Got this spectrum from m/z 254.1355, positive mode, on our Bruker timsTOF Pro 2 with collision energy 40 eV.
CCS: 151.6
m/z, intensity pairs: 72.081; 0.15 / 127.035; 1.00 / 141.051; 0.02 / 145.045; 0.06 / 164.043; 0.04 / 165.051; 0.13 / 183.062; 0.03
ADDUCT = [M+H-H2O]+
NEUTRAL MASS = 271.1384
FORMULA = C14H19F2NO2
RDBE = 5
GROUPS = amide, alcohol, benzene ring, aryl fluoride
NAME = 4-(3,4-difluorophenyl)-N-(2-hydroxy-2-methylpropyl)butanamide
SMILES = CC(C)(O)CNC(=O)CCCc1ccc(F)c(F)c1
